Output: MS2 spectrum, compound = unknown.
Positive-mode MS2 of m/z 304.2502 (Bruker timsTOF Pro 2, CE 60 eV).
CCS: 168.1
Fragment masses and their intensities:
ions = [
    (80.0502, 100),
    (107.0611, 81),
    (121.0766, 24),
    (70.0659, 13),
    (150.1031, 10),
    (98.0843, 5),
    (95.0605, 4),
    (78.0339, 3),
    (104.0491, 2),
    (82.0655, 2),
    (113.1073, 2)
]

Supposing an [M+H]+ ion, M works out to 304.2502 - 1.0073 = 303.2429 Da.
A 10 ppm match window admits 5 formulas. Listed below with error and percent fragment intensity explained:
C14H30FN5O -1.7 ppm, 9%
C17H29N5 +2.1 ppm, 100%
C14H33N5S -9.0 ppm, 9%
Looks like C17H29N5 is the answer: fragments fit, +2.1 ppm, RDBE 6.
Can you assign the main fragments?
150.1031 C8H12N3+, loss of C9H18N2
121.0766 C7H9N2+, loss of C10H21N3
107.0611 C6H7N2+, loss of C11H23N3
98.0843 C5H10N2+, loss of C12H20N3
95.0605 C5H7N2+, loss of C12H23N3
80.0502 C5H6N+, loss of C12H24N4
70.0659 C4H8N+, loss of C13H22N4
Product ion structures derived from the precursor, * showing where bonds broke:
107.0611 *Cc1ccnc(N)c1
98.0843 *N1CCN(C)CC1
95.0605 *c1ccnc(N)c1
Answer: C17H29N5, CN1CCN(CC2CCCN(Cc3ccnc(N)c3)C2)CC1
Exact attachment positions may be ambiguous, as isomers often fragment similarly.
